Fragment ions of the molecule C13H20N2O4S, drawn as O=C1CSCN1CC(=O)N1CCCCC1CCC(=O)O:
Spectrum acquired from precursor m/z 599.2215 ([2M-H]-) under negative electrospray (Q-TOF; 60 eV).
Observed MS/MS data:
strong (>30%): 156.1030 [C8H14NO2-]
medium (5-30%): 186.0968 230.0862 [C10H16NO3S-] 299.1065 [C13H19N2O4S-]
weak (<5%): 225.1235 [C11H17N2O3-]
CCS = 235.2
